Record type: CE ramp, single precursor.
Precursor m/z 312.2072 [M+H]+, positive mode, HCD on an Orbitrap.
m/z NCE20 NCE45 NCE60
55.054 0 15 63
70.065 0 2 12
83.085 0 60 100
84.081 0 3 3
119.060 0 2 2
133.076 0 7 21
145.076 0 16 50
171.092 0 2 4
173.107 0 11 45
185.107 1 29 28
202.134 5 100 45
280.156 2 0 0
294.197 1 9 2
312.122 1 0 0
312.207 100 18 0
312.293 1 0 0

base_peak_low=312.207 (C19H26N3O+); base_peak_high=83.085 (C6H11+)
Which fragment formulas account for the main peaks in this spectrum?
202.134 C12H16N3+; 185.107 C12H13N2+; 173.107 C11H13N2+; 145.076 C9H9N2+; 133.076 C8H9N2+; 83.085 C6H11+; 70.065 C4H8N+; 55.054 C4H7+
Formula:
C19H25N3O
2D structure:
O=C(C1CCCCC1)N1CCCC(c2nc3ccccc3[nH]2)C1
